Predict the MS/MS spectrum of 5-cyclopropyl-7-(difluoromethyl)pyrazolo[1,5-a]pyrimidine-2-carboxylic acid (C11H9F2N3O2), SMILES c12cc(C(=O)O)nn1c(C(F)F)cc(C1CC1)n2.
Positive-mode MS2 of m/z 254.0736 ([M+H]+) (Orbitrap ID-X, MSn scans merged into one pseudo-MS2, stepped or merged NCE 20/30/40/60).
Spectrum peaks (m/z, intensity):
{65.0383/5; 95.0488/7; 104.0491/15; 105.0445/3; 122.0398/7; 123.0477/7; 130.0523/5; 134.0397/4; 156.0553/3 <C9H6N3+>; 157.0633/7 <C9H7N3+>; 161.0507/4; 168.0555/3 <C10H6N3+>; 181.0571/4; 188.0618/29 <C10H7FN3+>; 254.0732/100 <C11H10F2N3O2+>}
